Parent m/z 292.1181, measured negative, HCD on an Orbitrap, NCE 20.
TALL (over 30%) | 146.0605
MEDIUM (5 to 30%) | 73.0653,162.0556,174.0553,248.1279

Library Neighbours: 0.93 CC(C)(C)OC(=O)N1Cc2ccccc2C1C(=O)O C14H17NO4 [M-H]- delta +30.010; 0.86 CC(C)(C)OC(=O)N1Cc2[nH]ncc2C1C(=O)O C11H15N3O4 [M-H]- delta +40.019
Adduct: [M-H]-
Neutral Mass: 293.1263
Formula: C15H19NO5
Fragments: 248.1279 C14H18NO3-; 174.0553 C10H8NO2-; 162.0556 C9H8NO2-; 146.0605 C9H8NO-; 73.0653 C4H9O-
Smiles: CC(C)(C)OC(=O)N1CCc2cc(O)ccc2C1C(=O)O
